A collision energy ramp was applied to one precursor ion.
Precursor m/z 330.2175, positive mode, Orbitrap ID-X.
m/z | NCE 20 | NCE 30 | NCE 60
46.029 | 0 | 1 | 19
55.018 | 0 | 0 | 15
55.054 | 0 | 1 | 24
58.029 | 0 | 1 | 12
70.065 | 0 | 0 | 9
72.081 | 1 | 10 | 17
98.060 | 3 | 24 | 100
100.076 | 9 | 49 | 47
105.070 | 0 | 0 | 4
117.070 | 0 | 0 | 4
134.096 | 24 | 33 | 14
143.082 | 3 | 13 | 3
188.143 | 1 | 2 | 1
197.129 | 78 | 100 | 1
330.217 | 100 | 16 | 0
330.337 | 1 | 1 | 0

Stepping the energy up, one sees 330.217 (C19H28N3O2+) lose its lead to 98.060 (C5H8NO+).
{"adduct": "[M+H]+", "formula": "C19H27N3O2", "smiles": "C1Cc2ccccc2CN1C(CC)CNC(=O)C1CCCC(=O)N1"}
